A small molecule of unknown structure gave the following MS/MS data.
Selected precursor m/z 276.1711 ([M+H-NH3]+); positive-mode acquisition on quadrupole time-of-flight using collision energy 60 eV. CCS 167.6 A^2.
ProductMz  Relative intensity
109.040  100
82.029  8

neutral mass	292.1899
fragments	109.040 C5H5N2O+, 82.029 C4H4NO+
formula	C15H24N4O2
groups	amide; pyrrolidine; pyrazole
smiles	Cc1c(C(=O)N2CCCC2C(N)=O)cnn1CCC(C)C
